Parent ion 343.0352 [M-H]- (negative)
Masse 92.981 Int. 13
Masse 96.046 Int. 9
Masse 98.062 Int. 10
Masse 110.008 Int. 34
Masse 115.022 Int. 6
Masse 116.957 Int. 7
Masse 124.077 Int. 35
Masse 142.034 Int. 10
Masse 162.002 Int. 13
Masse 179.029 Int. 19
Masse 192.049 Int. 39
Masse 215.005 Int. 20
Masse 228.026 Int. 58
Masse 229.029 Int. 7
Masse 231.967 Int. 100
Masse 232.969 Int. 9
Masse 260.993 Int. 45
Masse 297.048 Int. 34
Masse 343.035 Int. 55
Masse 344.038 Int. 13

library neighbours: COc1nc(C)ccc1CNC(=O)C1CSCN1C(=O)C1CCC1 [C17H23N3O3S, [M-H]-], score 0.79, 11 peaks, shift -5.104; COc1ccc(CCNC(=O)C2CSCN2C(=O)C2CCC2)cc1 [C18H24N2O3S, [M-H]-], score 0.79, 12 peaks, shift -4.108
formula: C14H17ClN2O2S2
fragments: 260.993 C9H10ClN2OS2-, 231.967 C8H7ClNOS2-, 124.077 C7H10NO-
smiles: O=C(NCc1ccc(Cl)s1)C1CSCN1C(=O)C1CCC1
instrument: Bruker timsTOF Pro 2
collision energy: stepped 20/40/60 eV
ccs: 177.8
